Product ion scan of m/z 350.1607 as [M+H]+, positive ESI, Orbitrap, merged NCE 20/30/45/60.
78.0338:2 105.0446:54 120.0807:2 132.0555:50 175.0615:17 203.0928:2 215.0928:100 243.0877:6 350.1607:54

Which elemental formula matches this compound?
C19H19N5O2
What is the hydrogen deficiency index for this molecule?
13
Q: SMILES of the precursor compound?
c1ccncc1-c1nn(CC(=O)Nc2ccccc2C)c(=O)n1C1CC1
